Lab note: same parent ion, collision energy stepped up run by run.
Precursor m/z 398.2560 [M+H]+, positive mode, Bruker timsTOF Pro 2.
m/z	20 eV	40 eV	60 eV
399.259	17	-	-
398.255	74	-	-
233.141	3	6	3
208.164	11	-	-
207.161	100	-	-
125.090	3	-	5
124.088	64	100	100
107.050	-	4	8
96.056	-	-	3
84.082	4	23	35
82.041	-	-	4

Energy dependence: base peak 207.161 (C11H19N4+) at low CE -> 124.088 (C6H10N3+) at high CE.
{"fragments": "207.161 C11H19N4+; 124.088 C6H10N3+; 84.082 C5H10N+", "formula": "C22H31N5O2", "smiles": "CC(C)Oc1ccccc1CNC(=O)N1CCCCC1c1nnc2n1CCCC2"}
